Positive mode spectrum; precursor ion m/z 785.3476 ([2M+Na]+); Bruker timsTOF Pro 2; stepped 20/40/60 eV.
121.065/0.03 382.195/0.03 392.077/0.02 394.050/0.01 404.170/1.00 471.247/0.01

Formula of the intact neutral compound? C20H23N5O3
Groups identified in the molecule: amide, benzene ring, pyrazole, pyrimidine
Output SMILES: c1(=O)c2ccccc2nc(CNC(=O)c2c3c(nn2C)C(C)OC(C)C3)n1C
